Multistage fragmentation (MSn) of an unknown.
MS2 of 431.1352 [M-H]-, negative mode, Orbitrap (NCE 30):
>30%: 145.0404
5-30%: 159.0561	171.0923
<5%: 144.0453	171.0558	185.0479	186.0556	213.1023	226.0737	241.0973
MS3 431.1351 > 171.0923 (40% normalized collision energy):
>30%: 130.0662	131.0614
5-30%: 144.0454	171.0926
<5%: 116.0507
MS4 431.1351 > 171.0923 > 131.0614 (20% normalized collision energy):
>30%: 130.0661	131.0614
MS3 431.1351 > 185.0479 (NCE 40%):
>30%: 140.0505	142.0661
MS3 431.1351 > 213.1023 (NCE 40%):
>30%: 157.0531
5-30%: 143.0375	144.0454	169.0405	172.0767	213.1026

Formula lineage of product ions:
C23H19N4O5- -(C12H8N2O5)-> C11H11N2- -(C3H4)-> C8H7N2-
C23H19N4O5- -(C10H6N2O4)-> C13H13N2O-
Formula: C23H20N4O5
Smiles: CC1(C)C(=O)N2c3ccccc3C3(CC(n4cnc5ccccc5c4=O)C(=O)O3)C2N1O
Name: Tryptoquivaline G
Main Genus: Aspergillus
